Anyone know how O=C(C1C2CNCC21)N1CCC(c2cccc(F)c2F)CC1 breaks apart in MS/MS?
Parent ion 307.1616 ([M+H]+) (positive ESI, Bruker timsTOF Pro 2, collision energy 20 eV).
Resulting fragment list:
SMALL PEAKS, up to 5%:
196.093 [C11H12F2N+],210.109 [C12H14F2N+],224.088 [C12H12F2NO+],236.124 [C14H16F2N+],290.136 [C17H18F2NO+]
MID-SIZE PEAKS, 5 to 30%:
82.065 [C5H8N+],110.060 [C6H8NO+],264.120 [C15H16F2NO+],278.135 [C16H18F2NO+]
BIG PEAKS, over 30%:
198.110 [C11H14F2N+],307.162 [C17H21F2N2O+]
Ion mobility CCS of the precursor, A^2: 188.5
